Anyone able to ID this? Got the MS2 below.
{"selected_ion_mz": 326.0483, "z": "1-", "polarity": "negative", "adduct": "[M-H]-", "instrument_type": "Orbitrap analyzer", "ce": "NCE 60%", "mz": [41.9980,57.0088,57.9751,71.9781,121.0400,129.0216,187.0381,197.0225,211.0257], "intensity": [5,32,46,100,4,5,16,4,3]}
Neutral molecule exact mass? 327.0557
Elemental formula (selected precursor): C12H13ClN5O2S-
Major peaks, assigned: 71.9781 CN2S-, 57.9751 CNS-, 57.0088 CHN2O-
Suggest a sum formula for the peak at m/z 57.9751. CNS-
Q: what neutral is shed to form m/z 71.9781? C11H13ClN3O2
Is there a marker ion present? 41.9980 = cyanate
What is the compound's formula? C12H14ClN5O2S
Rings/DBs: 8
Substructure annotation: amide; furan; pyrazole; aryl chloride
What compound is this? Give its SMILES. c1(C)c(Cl)c(C(=O)NNC(=S)NCc2ccco2)nn1C
